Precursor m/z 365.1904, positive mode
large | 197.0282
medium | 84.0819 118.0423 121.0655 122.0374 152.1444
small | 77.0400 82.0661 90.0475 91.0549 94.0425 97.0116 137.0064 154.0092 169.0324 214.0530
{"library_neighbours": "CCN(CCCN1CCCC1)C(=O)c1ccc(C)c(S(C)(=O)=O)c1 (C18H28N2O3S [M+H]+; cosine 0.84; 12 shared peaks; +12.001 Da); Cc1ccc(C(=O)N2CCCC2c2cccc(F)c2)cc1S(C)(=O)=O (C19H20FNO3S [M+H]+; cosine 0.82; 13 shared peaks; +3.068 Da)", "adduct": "[M+H]+", "formula": "C19H28N2O3S", "diagnostic_ions": "84.0819 = tetrahydropyridinium (piperidine type); 77.0400 = phenyl", "groups": "amide, sulfone, tertiary amine, benzene ring, piperidine", "smiles": "Cc1ccc(C(=O)NC2CCN(C3CCCC3)CC2)cc1S(C)(=O)=O", "name": "N-(1-cyclopentylpiperidin-4-yl)-3-methanesulfonyl-4-methylbenzamide", "instrument": "Bruker timsTOF Pro 2", "collision_energy": "60 eV", "ccs": "196.1"}
